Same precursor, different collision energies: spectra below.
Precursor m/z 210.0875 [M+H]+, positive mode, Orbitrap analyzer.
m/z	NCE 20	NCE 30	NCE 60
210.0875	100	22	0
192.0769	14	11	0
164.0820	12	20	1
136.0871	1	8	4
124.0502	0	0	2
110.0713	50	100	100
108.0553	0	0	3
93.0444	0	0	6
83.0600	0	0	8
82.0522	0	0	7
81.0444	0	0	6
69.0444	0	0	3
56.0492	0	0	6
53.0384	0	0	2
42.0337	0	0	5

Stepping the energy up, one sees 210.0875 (C9H12N3O3+) lose its lead to 110.0713 (C5H8N3+).
- Top-ranked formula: C9H11N3O3
- Structure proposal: Cn1ccc(N2CC(C(=O)O)CC2=O)n1
